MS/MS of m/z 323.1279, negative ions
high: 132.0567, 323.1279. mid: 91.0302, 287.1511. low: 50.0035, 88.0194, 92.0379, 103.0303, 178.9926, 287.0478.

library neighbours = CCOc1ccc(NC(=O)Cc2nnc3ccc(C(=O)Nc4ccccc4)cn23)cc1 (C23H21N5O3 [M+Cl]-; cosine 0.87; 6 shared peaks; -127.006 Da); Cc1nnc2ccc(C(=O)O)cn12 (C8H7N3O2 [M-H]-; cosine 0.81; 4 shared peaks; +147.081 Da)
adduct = [M+Cl]-
neutral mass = 288.1586
formula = C15H20N4O2
smiles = Cc1nnc2ccc(C(=O)NC3CCOC(C)(C)C3)cn12
instrument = Orbitrap ID-X, MSn scans merged into one pseudo-MS2
collision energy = stepped or merged NCE 15/20/40/60
